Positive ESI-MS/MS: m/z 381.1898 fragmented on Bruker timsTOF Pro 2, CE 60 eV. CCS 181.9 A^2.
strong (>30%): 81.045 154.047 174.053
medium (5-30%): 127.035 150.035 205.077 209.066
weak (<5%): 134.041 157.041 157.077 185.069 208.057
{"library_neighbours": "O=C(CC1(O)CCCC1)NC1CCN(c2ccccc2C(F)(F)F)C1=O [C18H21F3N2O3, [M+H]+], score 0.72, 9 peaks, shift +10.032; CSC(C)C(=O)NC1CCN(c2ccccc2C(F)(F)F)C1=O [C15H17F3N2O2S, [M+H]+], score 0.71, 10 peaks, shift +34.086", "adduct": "[M+H]+", "candidate_formulas": "C19H23F3N4O (+0.3 ppm), C12H28F3N4O4P (+6.6 ppm), C14H30ClN6O2P (-8.2 ppm); 71 CHNOPSFCl formulas within 10 ppm", "formula": "C19H23F3N4O", "fragments": "205.077 C11H10FN2O+; 174.053 C8H7F3N+; 154.047 C8H6F2N+; 150.035 C8H5FNO+; 134.041 C8H5FN+; 127.035 C7H5F2+; 81.045 C4H5N2+", "smiles": "CC(C)(C)n1cc(CNC2CCN(c3ccccc3C(F)(F)F)C2=O)cn1"}
